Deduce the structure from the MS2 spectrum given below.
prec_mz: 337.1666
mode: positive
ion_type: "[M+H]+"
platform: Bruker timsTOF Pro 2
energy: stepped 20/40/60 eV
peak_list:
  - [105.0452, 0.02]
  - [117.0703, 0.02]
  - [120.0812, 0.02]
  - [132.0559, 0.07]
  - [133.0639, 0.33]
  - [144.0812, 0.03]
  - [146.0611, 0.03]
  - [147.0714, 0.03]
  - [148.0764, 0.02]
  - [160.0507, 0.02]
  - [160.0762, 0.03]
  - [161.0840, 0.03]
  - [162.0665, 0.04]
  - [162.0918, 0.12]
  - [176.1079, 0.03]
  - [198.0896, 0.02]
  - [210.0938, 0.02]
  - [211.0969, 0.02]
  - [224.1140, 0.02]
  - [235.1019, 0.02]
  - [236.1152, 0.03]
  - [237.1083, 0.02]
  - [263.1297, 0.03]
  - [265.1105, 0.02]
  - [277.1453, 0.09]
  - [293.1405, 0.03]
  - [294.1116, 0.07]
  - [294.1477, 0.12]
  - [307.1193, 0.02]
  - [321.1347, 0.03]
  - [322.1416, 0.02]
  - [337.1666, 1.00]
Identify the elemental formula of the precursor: C19H21N4O2+
Provide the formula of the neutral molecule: C19H20N4O2
Substructures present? amide, methoxy, benzene ring, pyridine
Q: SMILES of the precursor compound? COc1ccc(C)c2c1N(C(=O)c1ccc3nnc(C)n3c1)CCC2
